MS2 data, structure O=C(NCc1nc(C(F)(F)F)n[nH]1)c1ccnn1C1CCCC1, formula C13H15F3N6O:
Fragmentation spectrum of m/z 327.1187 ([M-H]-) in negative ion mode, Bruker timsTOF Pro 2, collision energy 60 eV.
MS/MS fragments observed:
67.0290 5 C3H3N2-
108.0057 16
110.0347 3 C4H4N3O-
136.0121 89 C3HF3N3-
149.0206 33
163.0246 4 C4H2F3N4-
165.0398 100 C4H4F3N4-
166.0246 2
166.0387 2
187.0184 3
191.0203 10 C5H2F3N4O-
Collision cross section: 188.0
